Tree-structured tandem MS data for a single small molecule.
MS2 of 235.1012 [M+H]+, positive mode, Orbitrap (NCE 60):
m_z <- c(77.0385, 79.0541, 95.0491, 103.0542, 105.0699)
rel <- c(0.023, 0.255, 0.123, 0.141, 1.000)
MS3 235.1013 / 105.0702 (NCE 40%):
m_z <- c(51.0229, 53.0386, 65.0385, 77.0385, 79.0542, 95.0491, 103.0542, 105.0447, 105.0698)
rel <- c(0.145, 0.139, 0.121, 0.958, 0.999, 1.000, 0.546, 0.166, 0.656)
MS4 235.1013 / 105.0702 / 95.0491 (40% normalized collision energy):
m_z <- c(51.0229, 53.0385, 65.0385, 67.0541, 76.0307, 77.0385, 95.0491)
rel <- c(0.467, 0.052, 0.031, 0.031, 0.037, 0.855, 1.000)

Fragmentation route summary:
C11H15N4S+, minus C3H6N4S gives C8H9+
Q: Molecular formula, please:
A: C11H14N4S
Q: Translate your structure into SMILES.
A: CSc1n[nH]c(NCc2cccc(C)c2)n1
